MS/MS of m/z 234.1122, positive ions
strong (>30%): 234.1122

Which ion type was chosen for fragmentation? [M+H]+. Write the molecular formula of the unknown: C13H15NO3. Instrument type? Orbitrap ID-X. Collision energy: NCE 15.
